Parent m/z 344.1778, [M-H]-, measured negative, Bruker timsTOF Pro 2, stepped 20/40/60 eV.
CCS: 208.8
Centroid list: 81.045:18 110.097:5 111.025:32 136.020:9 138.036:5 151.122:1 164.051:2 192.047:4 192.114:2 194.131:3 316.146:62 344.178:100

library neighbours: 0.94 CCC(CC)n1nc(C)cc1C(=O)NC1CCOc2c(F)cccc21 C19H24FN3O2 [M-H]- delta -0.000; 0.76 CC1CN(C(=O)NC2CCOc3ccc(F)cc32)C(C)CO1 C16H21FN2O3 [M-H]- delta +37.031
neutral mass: 345.1853
candidate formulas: C19H24FN3O2 (-0.5 ppm), C21H28ClNO (-2.5 ppm), C14H27F4N3S (-3.2 ppm); 37 CHNOPSFCl formulas within 10 ppm
formula: C19H24FN3O2
smiles: O1CCC(NC(=O)c2cc(C)nn2C(CC)CC)c2cc(F)ccc21
